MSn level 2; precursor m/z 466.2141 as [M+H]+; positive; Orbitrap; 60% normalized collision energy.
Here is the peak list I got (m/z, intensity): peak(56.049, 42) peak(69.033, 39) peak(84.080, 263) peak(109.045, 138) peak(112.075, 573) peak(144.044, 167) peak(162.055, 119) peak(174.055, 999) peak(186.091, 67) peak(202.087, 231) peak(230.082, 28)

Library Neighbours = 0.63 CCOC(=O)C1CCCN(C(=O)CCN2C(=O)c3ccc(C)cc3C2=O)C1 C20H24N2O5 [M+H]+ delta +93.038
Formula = C26H28FN3O4
Smiles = C(=O)(CCCN1C(=O)c2ccc(C)cc2C1=O)N1CCC(C(=O)NCc2ccc(F)cc2)CC1
